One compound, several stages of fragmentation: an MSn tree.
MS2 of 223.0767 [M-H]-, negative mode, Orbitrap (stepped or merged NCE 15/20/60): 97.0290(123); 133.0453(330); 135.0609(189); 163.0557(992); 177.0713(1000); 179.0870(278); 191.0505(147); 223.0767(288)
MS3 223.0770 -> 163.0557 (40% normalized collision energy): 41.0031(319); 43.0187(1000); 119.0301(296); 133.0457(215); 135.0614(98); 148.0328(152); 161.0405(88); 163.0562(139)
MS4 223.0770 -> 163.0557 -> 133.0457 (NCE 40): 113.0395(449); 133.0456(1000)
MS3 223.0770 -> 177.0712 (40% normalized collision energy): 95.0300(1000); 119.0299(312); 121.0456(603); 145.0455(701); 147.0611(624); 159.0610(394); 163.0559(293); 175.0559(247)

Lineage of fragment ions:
C12H12FO3- -(C2H4O2)-> C10H8FO- -(CH2O)-> C9H6F-
C12H12FO3- -(CH2O2)-> C11H10FO-
{"formula": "C12H13FO3", "smiles": "O=C(O)C1(c2ccc(F)cc2)CCOCC1"}
